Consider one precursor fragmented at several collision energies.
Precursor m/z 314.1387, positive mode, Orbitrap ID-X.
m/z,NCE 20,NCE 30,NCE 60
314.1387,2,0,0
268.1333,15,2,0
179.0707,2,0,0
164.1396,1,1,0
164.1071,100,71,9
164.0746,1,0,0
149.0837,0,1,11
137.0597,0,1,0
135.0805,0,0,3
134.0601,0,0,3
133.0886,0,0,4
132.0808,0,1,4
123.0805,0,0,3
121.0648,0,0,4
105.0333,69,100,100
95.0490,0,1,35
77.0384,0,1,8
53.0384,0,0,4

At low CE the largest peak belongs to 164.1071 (C10H14NO+); by high CE, 105.0333 (C7H5O+) is largest.
{"adduct": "[M+H]+", "fragments": "268.1333 C17H18NO2+; 164.1071 C10H14NO+; 149.0837 C9H11NO+; 105.0333 C7H5O+; 95.0490 C6H7O+", "formula": "C18H19NO4", "class": "Amino acids, peptides, and analogues", "smiles": "COc1ccccc1CC(C(=O)O)N(C)C(=O)c1ccccc1"}
